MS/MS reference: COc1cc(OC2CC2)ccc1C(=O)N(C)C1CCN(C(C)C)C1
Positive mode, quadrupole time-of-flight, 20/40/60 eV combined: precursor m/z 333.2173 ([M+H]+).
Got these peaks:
n	mass/charge	Intensity %
1	77.0393	2
2	103.0548	10
3	105.0705	3
4	131.0498	4
5	135.0810	7
6	149.0602	8
7	151.0394	20
8	163.0758	6
9	191.0709	100
10	333.2183	60
CCS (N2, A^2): 186.7
